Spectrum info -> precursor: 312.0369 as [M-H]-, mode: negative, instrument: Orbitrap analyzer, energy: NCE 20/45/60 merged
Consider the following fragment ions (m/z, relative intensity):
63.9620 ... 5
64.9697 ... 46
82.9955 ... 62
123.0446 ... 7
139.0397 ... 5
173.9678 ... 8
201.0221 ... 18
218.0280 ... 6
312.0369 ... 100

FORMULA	C13H15NO4S2
SMILES	COc1ccc(S(=O)(=O)NCc2cccs2)cc1OC
